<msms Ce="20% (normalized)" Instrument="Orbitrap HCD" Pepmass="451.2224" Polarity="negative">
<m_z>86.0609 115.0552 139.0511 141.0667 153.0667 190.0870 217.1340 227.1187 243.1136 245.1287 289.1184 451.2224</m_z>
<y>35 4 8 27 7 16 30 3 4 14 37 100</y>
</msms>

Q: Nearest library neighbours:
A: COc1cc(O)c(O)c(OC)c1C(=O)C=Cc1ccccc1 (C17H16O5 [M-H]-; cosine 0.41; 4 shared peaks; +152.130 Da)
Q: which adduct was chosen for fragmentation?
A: [M-H]-
Q: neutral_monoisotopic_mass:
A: 452.2311
Q: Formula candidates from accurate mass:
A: C29H37ClS (-1.7 ppm), C13H35Cl2FN10O2 (-1.9 ppm), C19H37N2O8P (+2.0 ppm), C26H32N2O5 (-3.2 ppm); 71 CHNOPSFCl formulas within 5 ppm
Q: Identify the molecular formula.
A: C26H32N2O5
Q: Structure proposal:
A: CCOC(=O)C(CCc1ccccc1)NC(C)C(=O)N(CC(=O)O)C1Cc2ccccc2C1
Q: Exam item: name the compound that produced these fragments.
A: Delapril
